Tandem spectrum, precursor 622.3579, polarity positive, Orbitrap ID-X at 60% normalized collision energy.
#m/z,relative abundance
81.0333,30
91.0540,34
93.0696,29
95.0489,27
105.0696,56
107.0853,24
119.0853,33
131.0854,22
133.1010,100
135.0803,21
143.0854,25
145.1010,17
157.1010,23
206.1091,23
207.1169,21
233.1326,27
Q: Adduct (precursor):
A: [M+NH4]+
Q: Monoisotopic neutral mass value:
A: 604.3247
Q: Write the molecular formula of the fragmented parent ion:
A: C33H52NO10+
Q: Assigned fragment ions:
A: 133.1010 C10H13+; 105.0696 C8H9+; 91.0540 C7H7+
Q: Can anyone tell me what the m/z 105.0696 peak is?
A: C8H9+
Q: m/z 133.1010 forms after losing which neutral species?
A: C23H39NO10
Q: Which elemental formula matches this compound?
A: C33H48O10
Q: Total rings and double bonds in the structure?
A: 10
Q: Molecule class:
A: Prenol lipids / Diterpenoids
Q: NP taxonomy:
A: Terpenoids; Diterpenoids; Taxane diterpenoids
Q: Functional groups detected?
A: ester
Q: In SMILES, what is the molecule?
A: C=C1C(OC(C)=O)CCC2(C)C(OC(C)=O)C(OC(C)=O)C3=C(C)CC(OC(=O)C(C)CC)C(C(OC(C)=O)C12)C3(C)C
Q: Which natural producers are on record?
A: Taxus wallichiana
